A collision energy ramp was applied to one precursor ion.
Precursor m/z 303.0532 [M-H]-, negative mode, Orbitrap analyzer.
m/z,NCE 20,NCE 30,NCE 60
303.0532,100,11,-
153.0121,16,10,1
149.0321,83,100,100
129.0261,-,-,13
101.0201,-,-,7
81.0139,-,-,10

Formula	C11H11F3N4OS
Smiles	Cc1cc(C(F)(F)F)nn1CCC(=O)Nc1nccs1
